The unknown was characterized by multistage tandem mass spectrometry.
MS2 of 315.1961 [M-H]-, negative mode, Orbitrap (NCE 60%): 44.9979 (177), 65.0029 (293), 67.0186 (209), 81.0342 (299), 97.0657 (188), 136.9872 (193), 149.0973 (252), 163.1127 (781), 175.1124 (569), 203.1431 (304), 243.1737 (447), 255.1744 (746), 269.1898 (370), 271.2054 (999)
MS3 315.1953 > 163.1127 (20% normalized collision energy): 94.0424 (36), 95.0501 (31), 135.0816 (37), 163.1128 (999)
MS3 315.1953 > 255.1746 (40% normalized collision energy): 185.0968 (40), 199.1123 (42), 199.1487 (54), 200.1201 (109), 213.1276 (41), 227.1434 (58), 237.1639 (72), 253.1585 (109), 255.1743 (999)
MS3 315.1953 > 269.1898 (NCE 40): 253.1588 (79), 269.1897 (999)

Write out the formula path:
C20H27O3- -(C9H12O2)-> C11H15O-
C20H27O3- -(C2H4O2)-> C18H23O-
C20H27O3- -(CH2O2)-> C19H25O-
{"formula": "C20H28O3", "class": "Prenol lipids / Diterpenoids", "smiles": "C=CC1(C)CC2CCC3C(C)(C(=O)O)CCCC3(C)C2=CC1=O"}
